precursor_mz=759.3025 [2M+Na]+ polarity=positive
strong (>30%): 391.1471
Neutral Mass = 368.1570
Formula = C18H25FN2O3S
Instrument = Bruker timsTOF Pro 2
Collision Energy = 40 eV
Ccs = 255.1
